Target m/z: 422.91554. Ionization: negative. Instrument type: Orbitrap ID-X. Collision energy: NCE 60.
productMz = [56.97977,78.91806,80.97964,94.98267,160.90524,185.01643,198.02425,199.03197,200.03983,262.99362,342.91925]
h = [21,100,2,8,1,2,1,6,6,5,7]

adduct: [M-H]-
neutral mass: 423.9221
formula: C12H13BrN2O4S3
smiles: CN(c1cccc(NS(=O)(=O)c2ccc(Br)s2)c1)S(C)(=O)=O
